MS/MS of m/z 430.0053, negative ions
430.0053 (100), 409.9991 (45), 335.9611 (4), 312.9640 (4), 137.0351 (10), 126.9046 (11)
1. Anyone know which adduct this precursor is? [M-H]-
2. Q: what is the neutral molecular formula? C15H15FIN3O3
3. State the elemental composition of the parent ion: C15H14FIN3O3-
4. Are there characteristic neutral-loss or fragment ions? 126.9046 = iodide
5. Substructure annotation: amide, alcohol, aniline nitrogen, benzene ring, pyridine, aryl fluoride
6. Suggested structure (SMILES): O=C(NCC(O)CO)c1ccncc1Nc1ccc(I)cc1F
7. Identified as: Pimasertib
8. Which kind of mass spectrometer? Orbitrap ID-X
9. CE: 20% (normalized)
